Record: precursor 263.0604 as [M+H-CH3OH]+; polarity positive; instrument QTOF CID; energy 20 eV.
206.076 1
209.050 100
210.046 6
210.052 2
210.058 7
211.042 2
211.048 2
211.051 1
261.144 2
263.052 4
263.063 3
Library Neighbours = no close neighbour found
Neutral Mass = 294.0787
Formula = C12H14N4O3S
Precursor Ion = C11H11N4O2S+
Fragments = 209.050 C8H9N4OS+
Smiles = n1cc(-n2cnnc2SCCC(=O)OC)ccc1OC
